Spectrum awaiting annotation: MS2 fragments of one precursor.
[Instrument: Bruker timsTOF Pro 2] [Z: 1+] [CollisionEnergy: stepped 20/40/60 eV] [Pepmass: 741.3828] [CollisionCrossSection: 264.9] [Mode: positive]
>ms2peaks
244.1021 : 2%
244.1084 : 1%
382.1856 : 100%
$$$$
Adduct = [2M+Na]+
Formula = C18H25N5O3
Rdbe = 9
Smiles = COC1(c2nccn2C)CN(C(=O)c2nn(C)c3c2CC(C)OC3C)C1
